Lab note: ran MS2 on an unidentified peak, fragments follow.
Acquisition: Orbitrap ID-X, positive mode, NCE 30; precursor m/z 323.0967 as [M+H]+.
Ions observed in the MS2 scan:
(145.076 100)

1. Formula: C17H14N4OS
2. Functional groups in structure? thioether, benzene ring, imidazole, pyrimidine
3. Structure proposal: Cn1c(CSc2nc(=O)c3ccccc3[nH]2)nc2ccccc21
